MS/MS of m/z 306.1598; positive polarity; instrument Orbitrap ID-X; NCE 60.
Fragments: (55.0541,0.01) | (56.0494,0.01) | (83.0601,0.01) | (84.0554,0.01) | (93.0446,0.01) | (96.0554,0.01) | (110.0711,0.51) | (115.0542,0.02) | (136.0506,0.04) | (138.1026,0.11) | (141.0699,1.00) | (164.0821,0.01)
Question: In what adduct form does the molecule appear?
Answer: [M+H]+
Question: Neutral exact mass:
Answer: 305.1528
Question: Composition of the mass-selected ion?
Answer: C19H20N3O+
Question: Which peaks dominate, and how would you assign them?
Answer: 141.0699 C11H9+, 138.1026 C7H12N3+, 136.0506 C6H6N3O+, 110.0711 C5H8N3+
Question: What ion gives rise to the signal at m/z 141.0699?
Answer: C11H9+
Question: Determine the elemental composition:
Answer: C19H19N3O
Question: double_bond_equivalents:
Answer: 12
Question: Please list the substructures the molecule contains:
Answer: amide; benzene ring; pyrazole
Question: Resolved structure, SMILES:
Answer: O=C(Cc1ccc2ccccc2c1)Nc1cc(C2CCC2)[nH]n1
Question: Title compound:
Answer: CDK5 inhibitor 20-223
